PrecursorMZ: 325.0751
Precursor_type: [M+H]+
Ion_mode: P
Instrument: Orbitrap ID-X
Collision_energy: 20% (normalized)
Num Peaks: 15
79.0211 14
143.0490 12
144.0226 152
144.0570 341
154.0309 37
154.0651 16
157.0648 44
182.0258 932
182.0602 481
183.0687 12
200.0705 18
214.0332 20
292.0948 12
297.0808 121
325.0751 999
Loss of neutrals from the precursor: CO (carbon monoxide) to 297.0808. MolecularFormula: C16H12N4O2S. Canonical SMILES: Cc1nnc2sc(COc3ccc4ccccc4c3)nn2c1=O.
